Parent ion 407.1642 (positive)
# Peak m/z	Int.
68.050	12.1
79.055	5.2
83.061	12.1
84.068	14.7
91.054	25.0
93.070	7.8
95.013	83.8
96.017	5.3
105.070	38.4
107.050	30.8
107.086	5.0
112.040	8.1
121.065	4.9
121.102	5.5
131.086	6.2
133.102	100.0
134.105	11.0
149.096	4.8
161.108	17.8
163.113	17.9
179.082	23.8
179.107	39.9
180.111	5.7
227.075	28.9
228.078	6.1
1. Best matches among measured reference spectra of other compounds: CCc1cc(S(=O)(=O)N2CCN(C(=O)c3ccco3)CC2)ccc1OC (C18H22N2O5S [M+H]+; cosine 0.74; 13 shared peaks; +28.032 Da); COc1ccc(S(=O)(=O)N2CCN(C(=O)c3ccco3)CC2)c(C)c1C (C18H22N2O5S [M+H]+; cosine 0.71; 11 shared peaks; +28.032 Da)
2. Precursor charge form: [M+H]+
3. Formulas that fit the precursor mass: C20H26N2O5S (+1.7 ppm), C12H25ClF2N6O5 (+6.5 ppm), C24H26N2S2 (+7.8 ppm); 152 CHNOPSFCl formulas within 10 ppm
4. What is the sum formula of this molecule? C20H26N2O5S
5. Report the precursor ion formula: C20H27N2O5S+
6. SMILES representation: COc1ccc(S(=O)(=O)N2CCN(C(=O)c3ccco3)CC2)cc1C(C)(C)C
7. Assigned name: 1-(3-tert-butyl-4-methoxybenzenesulfonyl)-4-(furan-2-carbonyl)piperazine
8. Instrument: Bruker timsTOF Pro 2
9. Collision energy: 40 eV
10. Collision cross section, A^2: 198.0
